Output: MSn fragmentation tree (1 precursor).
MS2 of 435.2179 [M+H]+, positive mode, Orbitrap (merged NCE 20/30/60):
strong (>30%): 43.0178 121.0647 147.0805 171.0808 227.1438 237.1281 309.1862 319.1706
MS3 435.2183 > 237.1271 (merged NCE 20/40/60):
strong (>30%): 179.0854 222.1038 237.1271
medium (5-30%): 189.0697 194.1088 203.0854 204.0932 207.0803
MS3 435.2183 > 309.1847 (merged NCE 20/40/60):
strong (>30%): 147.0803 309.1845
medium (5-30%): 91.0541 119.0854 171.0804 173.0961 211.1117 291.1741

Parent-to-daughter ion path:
C24H32FO6+ -(C7H15FO5)-> C17H17O+
C24H32FO6+ -(C3H7FO4)-> C21H25O2+
FORMULA	C24H31FO6
NAME	Dexamethasone acetate
SMILES	CC(=O)OCC(=O)C1(O)C(C)CC2C3CCC4=CC(=O)C=CC4(C)C3(F)C(O)CC21C
